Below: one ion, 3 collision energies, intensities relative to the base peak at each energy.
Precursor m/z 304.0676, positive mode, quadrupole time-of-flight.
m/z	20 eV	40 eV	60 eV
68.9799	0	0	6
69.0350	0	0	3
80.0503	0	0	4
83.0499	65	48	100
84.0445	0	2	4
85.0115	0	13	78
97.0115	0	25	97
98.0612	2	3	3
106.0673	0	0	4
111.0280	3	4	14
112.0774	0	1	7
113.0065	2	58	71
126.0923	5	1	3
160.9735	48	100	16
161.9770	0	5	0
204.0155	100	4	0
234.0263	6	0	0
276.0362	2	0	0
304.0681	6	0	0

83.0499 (C5H7O+) becomes the base peak at high energy, while 204.0155 (C7H10NO2S2+) holds that role at low energy.
The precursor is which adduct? [M+H]+. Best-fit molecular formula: C12H17NO4S2. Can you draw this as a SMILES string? c1(S(=O)(=O)N2CCOCC23CCOC3)cc(C)cs1.
